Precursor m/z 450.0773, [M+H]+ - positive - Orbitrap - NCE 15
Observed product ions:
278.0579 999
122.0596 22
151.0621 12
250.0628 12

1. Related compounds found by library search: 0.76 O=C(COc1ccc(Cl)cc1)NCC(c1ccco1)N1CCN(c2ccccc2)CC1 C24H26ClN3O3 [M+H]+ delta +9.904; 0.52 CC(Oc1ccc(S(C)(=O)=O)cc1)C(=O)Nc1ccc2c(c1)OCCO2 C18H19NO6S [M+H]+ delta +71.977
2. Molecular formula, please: C21H20ClNO6S
3. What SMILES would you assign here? COc1ccc(S(=O)(=O)C(CNC(=O)COc2ccc(Cl)cc2)c2ccco2)cc1
